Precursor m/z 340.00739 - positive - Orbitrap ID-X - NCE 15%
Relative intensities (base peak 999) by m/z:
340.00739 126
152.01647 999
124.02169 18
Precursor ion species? [M+H]+
What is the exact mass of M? 339.0000
Formula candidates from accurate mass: C7H10ClF4N5S2 (-0.3 ppm), C9H7F6NO4S (+0.3 ppm), C14H11Cl2N3OS (+0.4 ppm), C8H12ClF2NO7S (+3.0 ppm); 51 CHNOPSFCl formulas within 5 ppm
So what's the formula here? C14H11Cl2N3OS
Determine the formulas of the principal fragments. 152.01647 C7H6NOS+
Compute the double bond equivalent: 10
Suggested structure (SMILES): O=C(CSc1ccccn1)NN=Cc1ccc(Cl)c(Cl)c1
